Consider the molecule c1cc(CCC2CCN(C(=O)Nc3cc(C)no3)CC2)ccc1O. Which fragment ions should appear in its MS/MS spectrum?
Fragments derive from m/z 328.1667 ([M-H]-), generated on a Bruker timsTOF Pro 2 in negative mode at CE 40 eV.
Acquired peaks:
**+++, over 30%** 204.139 [C13H18NO-]
**++, 5 to 30%** 106.043 [C5H4N3-]; 202.124 [C13H16NO-]; 216.139 [C14H18NO-]; 229.134 [C14H17N2O-]; 247.145 [C14H19N2O2-]; 273.124; 287.141 [C16H19N2O3-]
**+, up to 5%** 65.998 [C3NO-]; 96.034 [C4H4N2O-]; 119.050 [C8H7O-]; 328.168 [C18H22N3O3-]
